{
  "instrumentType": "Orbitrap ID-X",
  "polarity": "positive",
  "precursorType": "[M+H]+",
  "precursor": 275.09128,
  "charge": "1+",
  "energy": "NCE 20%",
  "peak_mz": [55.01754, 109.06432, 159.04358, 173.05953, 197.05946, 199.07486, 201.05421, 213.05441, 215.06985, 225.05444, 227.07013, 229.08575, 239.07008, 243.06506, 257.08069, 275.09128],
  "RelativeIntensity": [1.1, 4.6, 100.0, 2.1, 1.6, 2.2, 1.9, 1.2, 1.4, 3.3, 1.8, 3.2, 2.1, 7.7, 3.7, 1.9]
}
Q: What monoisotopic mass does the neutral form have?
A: 274.0841
Q: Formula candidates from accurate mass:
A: C15H14O5 (-0.4 ppm), C9H15N4O4P (+3.3 ppm), C10H14F4O4 (+4.3 ppm); 19 CHNOPSFCl formulas within 5 ppm
Q: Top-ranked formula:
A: C15H14O5
Q: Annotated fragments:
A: 257.08069 C15H13O4+, 243.06506 C14H11O4+, 229.08575 C14H13O3+, 225.05444 C14H9O3+, 159.04358 C10H7O2+, 109.06432 C7H9O+
Q: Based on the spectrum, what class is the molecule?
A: Phenylpropanoids and polyketides / Kavalactones
Q: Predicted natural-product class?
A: Shikimates and Phenylpropanoids; Styrylpyrones; Kavalactones and derivatives
Q: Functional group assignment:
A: lactone; methoxy; benzene ring
Q: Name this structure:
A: Methysticin
Q: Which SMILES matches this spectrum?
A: COC1=CC(=O)OC(C=Cc2ccc3c(c2)OCO3)C1
Q: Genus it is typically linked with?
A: Piper
